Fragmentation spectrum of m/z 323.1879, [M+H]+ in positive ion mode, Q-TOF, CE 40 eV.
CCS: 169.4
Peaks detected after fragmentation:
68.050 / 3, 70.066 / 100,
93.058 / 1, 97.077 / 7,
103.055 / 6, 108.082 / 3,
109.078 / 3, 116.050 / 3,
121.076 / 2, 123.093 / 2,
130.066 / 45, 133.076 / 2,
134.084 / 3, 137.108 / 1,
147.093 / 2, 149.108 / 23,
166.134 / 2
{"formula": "C19H22N4O", "smiles": "Cc1[nH]nc(C)c1C1CCCN1C(=O)CCc1ccc(C#N)cc1"}
